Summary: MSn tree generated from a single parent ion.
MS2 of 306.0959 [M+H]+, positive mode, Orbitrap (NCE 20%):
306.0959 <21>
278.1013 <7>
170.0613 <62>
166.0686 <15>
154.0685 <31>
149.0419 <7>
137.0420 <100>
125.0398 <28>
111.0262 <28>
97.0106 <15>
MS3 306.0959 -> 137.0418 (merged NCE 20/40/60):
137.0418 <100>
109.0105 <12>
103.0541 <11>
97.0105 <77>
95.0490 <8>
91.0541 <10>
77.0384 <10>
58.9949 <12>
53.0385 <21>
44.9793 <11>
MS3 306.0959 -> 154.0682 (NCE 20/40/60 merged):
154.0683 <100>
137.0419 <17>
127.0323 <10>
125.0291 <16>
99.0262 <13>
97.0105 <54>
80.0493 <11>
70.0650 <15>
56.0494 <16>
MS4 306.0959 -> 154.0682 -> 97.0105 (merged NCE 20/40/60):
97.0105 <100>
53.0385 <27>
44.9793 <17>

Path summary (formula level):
C16H17FNO2S+ -(C8H8FNO2)-> C8H9S+
C16H17FNO2S+ -(C8H5FO2)-> C8H12NS+ -(C3H7N)-> C5H5S+
1. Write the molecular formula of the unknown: C16H16FNO2S
2. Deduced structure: O=C(COc1ccccc1F)NCC1(c2cccs2)CC1
